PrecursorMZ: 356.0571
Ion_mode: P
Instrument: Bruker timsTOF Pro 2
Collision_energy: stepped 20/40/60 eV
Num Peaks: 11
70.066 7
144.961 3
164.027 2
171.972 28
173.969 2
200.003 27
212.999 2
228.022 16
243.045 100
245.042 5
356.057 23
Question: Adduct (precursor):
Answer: [M+H]+
Question: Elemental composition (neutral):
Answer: C15H15Cl2N3O3
Question: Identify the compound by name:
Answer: 2-{[4-(2,4-dichlorophenyl)piperazin-1-yl]methyl}-1,3-oxazole-4-carboxylic acid
Question: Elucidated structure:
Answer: O=C(O)c1coc(CN2CCN(c3ccc(Cl)cc3Cl)CC2)n1
